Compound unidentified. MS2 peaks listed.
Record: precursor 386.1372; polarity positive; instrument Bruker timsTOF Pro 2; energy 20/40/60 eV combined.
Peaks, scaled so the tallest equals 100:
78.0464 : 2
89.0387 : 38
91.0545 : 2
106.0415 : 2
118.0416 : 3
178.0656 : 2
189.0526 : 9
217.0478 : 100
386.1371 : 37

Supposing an [M+H]+ ion, M works out to 386.1372 - 1.0073 = 385.1299 Da.
With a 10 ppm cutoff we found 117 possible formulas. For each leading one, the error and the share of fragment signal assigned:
C17H16FN7O3 +0.2 ppm, 100%
C15H18F3N7S +0.7 ppm, 100%
C22H18F3NO2 +2.5 ppm, 100%
C20H15N7O2 +3.1 ppm, 100%
Tie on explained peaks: C22H18F3NO2 vs C20H15N7O2. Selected C22H18F3NO2 at +2.5 ppm, RDBE 13.
Working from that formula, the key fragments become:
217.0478 C10H8F3O2+, loss of C12H11N
189.0526 C9H8F3O+, loss of C13H11NO
89.0387 C7H5+, loss of C15H14F3NO2
Candidate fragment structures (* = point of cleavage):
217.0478 *C(=O)c1ccc(COCC(F)(F)F)cc1
189.0526 *c1ccc(COCC(F)(F)F)cc1
89.0387 *Cc1ccc(*)cc1
Confirmed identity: N-{[1,1'-biphenyl]-2-yl}-4-[(2,2,2-trifluoroethoxy)methyl]benzamide, C22H18F3NO2, O=C(Nc1ccccc1-c1ccccc1)c1ccc(COCC(F)(F)F)cc1
